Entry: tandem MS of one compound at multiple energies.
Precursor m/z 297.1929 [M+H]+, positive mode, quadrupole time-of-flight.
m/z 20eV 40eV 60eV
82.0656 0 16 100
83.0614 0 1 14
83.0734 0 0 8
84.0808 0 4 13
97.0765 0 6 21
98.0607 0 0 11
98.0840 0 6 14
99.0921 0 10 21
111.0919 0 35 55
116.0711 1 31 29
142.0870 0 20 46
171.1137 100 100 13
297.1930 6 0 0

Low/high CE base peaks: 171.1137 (C8H15N2O2+) / 82.0656 (C5H8N+).
Formula	C14H24N4O3
Smiles	COCC(=O)N1CCN(Cc2nnc(C(C)(C)C)o2)CC1
